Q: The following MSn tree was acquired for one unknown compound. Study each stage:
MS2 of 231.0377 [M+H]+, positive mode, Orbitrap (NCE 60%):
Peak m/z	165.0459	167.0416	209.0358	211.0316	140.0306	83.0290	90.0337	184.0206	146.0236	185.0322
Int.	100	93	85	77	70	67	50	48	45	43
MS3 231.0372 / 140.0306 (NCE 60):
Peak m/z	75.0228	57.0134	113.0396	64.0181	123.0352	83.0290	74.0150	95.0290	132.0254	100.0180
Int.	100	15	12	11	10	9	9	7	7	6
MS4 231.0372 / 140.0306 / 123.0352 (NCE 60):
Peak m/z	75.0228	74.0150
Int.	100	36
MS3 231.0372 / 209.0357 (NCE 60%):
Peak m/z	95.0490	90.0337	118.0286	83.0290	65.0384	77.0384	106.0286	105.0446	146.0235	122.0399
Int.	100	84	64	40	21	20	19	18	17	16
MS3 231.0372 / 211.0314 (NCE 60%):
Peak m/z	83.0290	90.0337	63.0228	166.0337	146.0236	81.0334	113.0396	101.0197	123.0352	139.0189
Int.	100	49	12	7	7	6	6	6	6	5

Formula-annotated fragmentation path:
C9H6F3N2O2+, minus FH gives C9H5F2N2O2+
{"formula": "C9H5F3N2O2", "smiles": "O=C(O)c1ccc2nc(C(F)(F)F)[nH]c2c1"}
